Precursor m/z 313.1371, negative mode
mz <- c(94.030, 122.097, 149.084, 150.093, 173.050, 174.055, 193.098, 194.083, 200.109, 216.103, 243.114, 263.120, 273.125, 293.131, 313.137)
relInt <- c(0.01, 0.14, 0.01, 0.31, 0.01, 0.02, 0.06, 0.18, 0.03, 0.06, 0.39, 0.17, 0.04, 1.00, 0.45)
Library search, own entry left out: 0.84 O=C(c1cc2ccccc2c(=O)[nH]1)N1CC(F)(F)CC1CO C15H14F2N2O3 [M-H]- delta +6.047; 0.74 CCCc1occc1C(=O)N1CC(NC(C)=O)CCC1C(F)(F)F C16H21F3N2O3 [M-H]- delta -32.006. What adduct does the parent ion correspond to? [M-H]-. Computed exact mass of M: 314.1442. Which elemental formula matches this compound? C15H20F2N2O3. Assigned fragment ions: 293.131 C15H18FN2O3-; 263.120 C14H16FN2O2-; 243.114 C14H15N2O2-. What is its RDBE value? 6. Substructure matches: amide, alcohol, pyridine, pyrrolidine. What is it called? 4-[4,4-difluoro-2-(hydroxymethyl)pyrrolidine-1-carbonyl]-6-(2-methylpropyl)pyridin-2-ol. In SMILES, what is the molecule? CC(C)Cc1cc(C(=O)N2CC(F)(F)CC2CO)cc(O)n1. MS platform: Bruker timsTOF Pro 2. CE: 20/40/60 eV combined. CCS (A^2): 177.1.
